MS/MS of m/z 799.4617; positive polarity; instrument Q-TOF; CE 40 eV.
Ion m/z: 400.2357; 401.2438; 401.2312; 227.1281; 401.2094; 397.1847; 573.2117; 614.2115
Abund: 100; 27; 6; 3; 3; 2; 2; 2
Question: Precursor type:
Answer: [2M+H]+
Question: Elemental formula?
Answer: C21H29N5O3
